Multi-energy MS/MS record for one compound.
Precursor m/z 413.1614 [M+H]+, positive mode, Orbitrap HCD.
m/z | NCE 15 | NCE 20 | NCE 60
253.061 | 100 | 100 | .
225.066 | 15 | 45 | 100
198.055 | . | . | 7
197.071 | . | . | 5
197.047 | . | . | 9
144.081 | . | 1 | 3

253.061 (C14H9N2O3+) is most intense at low collision energy but is overtaken by 225.066 (C13H9N2O2+) at high collision energy.
- Elemental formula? C24H20N4O3
- Can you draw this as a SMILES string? c1cccc2c1Oc1ncccc1C(=O)N2CC(=O)NCCc1c[nH]c2ccccc12
- Title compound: N-[2-(1H-indol-3-yl)ethyl]-2-(5-oxopyrido[2,3-b][1,5]benzoxazepin-6(5H)-yl)acetamide
